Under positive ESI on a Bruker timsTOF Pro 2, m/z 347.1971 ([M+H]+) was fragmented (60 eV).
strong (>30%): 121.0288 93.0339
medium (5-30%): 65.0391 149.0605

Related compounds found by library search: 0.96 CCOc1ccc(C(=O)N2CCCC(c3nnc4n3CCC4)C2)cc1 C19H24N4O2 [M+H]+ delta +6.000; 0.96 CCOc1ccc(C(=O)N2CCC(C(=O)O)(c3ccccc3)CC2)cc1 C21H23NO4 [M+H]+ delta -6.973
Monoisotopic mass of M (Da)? 346.1893
Best-fit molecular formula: C19H26N2O4
How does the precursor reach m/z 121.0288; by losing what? C12H22N2O2
Give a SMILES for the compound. CCOc1ccc(C(=O)N2CCC(NC(=O)C3CCCO3)CC2)cc1
